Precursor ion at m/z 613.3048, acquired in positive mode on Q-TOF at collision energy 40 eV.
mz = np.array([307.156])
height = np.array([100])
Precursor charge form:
[2M+H]+
Molecular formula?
C18H18N4O
